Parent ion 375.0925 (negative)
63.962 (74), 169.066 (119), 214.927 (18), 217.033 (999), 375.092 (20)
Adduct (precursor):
[M-H]-
Molecular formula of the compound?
C20H16N4O2S
What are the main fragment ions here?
217.033 C12H9O2S-, 63.962 O2S-
Mass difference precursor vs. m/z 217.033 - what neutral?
C8H6N4
Inferred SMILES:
c1ccc(-c2ccccc2)cc1S(=O)(=O)Nc1cc(-c2cccnc2)[nH]n1
Which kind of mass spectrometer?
Orbitrap ID-X
Energy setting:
NCE 45
